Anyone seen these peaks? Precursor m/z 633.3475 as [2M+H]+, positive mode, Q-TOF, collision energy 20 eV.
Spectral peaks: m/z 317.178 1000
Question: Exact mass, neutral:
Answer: 316.1699
Question: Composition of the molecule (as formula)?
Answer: C17H21FN4O
